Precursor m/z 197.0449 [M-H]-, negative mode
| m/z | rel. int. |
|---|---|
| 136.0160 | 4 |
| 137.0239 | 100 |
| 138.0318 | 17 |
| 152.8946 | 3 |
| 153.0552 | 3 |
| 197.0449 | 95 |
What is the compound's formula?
C9H10O5
Major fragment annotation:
153.0552 C8H9O3-, 138.0318 C7H6O3-, 137.0239 C7H5O3-, 136.0160 C7H4O3-
Q: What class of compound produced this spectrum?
Methoxyphenols
npclassifier:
Shikimates and Phenylpropanoids > Phenylpropanoids (C6-C3)
Groups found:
carboxylic acid; phenol; alcohol; methoxy; benzene ring
Any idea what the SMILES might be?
COc1cc(C(O)C(=O)O)ccc1O
Common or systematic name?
Vanillylmandelic acid
Most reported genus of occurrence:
Homo
MS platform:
Orbitrap ID-X
Collision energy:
NCE 15/20/60 merged
